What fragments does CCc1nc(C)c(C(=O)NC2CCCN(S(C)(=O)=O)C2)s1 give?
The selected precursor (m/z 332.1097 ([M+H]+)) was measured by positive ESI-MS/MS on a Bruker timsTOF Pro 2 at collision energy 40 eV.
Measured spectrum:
>30% at m/z 154.033 [C7H8NOS+].
5-30% at m/z 113.030 [C5H7NS+],126.038 [C6H8NS+],127.045 [C6H9NS+],128.053 [C6H10NS+],141.062,171.060 [C7H11N2OS+],332.111 [C13H22N3O3S2+].
CCS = 174.6
